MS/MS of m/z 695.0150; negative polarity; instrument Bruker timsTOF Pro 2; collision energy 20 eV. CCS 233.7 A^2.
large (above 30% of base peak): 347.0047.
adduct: [2M-H]-
formula: C11H13ClN4O3S2
precursor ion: C22H25Cl2N8O6S4-
fragments: 347.0047 C11H12ClN4O3S2-
